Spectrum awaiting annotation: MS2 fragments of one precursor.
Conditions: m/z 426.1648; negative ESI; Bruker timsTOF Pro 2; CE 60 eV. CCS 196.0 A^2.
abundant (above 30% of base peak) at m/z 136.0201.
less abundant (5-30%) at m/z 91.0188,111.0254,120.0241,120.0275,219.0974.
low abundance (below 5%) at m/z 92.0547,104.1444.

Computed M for [M+HCOO]-: 426.1648 - 44.9982 = 381.1666
Mass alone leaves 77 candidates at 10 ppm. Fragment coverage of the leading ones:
C19H22F3N3O2 +0.5 ppm, 98%
C12H22F3N9S -1.3 ppm, 99%
C22H24FN3S -2.4 ppm, 99%
Tie-break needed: C19H22F3N3O2 = C12H22F3N9S on fragment coverage. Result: C19H22F3N3O2 (+0.5 ppm, RDBE 9).
The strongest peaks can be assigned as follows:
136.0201 C7H3FNO-, loss of C13H20F2N2O3
120.0275 C4H4F2NO-, loss of C16H19FN2O3
120.0241 C7H3FN-, loss of C13H20F2N2O4
91.0188 C6H3O-, loss of C14H20F3N3O3
Cleaved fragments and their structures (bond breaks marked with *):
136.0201 *c1noc2cc(F)ccc12
Match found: C19H22F3N3O2 / O=C(NCC1CCCC1(F)F)N1CCC(c2noc3cc(F)ccc23)CC1
